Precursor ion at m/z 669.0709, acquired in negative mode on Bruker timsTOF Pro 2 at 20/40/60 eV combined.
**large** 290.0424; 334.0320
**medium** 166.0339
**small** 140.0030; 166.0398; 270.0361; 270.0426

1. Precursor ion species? [2M-H]-
2. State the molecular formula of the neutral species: C13H15ClFNO4S
3. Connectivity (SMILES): Cc1c(Cl)cc(S(=O)(=O)N2CCCC(F)C2)cc1C(=O)O
